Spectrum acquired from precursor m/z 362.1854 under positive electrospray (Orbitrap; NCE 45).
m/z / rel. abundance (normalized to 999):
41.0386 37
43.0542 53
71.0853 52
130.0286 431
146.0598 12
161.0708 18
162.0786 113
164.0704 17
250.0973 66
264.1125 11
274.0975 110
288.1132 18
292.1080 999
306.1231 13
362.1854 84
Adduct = [M+H]+
Neutral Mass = 361.1790
Formula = C22H23N3O2
Smiles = CC(C)CCN1C(=O)CCc2cc(NC(=O)c3ccc(C#N)cc3)ccc21
